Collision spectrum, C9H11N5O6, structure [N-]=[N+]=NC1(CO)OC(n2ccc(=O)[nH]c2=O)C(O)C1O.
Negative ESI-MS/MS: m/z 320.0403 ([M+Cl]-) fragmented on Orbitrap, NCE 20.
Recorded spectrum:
mz	Intensity %
86.0243	7
111.0197	100
129.0192	8
153.0305	32
164.9959	2
198.0407	11
241.0467	15
284.0639	19
